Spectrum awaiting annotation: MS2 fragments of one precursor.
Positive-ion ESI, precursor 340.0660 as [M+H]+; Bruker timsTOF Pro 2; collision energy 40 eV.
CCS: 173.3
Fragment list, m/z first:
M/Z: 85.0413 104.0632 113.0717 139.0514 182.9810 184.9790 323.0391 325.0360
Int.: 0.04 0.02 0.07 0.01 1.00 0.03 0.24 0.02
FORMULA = C14H18BrN3O2
SMILES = c1(C)cc(Br)ccc1CC(=O)NC1CCN(C(N)=O)C1
